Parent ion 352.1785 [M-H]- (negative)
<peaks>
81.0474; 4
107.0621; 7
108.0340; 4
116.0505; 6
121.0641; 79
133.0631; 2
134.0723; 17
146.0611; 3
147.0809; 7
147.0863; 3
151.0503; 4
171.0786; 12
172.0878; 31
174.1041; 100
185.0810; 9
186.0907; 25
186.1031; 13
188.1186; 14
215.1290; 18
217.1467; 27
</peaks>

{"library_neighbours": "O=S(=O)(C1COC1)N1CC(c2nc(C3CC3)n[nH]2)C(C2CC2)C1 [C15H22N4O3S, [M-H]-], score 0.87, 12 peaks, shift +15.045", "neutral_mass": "353.1852", "candidate_formulas": "C19H23N5O2 (+1.7 ppm), C17H28N3O3P (-3.0 ppm), C14H23F4N5O (+5.4 ppm), C12H28FN7S2 (+7.4 ppm); 35 CHNOPSFCl formulas within 10 ppm", "formula": "C19H23N5O2", "rdbe": "11", "smiles": "O=C(c1coc(C2CC2)n1)N1CC(c2nc(C3CC3)n[nH]2)C(C2CC2)C1", "instrument": "Bruker timsTOF Pro 2", "collision_energy": "60 eV", "ccs": "197.4"}
